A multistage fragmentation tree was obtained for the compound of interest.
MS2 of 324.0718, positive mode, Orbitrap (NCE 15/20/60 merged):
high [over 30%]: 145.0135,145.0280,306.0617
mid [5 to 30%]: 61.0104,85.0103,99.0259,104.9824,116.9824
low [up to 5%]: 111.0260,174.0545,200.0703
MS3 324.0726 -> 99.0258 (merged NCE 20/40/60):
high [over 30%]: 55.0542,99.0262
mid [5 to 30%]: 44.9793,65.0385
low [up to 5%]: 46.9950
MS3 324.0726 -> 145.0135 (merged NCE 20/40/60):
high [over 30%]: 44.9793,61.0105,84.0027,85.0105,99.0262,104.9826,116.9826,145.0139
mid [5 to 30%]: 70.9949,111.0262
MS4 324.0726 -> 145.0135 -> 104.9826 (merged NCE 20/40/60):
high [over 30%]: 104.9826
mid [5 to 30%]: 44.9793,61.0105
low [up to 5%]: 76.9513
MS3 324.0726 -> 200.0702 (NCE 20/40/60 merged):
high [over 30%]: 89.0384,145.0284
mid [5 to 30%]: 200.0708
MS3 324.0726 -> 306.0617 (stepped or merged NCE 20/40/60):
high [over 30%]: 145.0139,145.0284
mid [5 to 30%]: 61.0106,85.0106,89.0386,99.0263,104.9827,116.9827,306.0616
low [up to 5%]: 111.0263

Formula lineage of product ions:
C15H18NO3S2+ -(C10H11NO3S)-> C5H7S+
C15H18NO3S2+ -(C9H9NO3)-> C6H9S2+ -(C3H4)-> C3H5S2+
C15H18NO3S2+ -(C3H8OS2)-> C12H10NO2+
C15H18NO3S2+ -(H2O)-> C15H16NO2S2+
Adduct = [M+H]+
Formula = C15H17NO3S2
Smiles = O=C(NCC1(O)CSCCSC1)c1cc2ccccc2o1
Name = N-[(6-Hydroxy-1,4-dithiepan-6-yl)methyl]-1-benzofuran-2-carboxamide
